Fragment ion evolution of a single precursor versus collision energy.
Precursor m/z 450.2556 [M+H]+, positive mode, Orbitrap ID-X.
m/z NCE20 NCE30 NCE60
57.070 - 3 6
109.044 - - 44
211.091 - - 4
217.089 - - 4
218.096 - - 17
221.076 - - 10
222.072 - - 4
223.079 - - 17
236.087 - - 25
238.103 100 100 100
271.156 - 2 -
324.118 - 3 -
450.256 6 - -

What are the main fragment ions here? 238.103 C16H13FN+, 236.087 C16H11FN+, 223.079 C15H10FN+, 221.076 C16H10F+, 218.096 C16H12N+, 109.044 C7H6F+. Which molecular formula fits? C27H32FN3O2. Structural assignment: O=C(NCC1CCCO1)C1CCN(Cc2cc3ccccc3n2Cc2ccc(F)cc2)CC1. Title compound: 1-({1-[(4-FLUOROPHENYL)METHYL]-1H-INDOL-2-YL}METHYL)-N-[(OXOLAN-2-YL)METHYL]PIPERIDINE-4-CARBOXAMIDE.
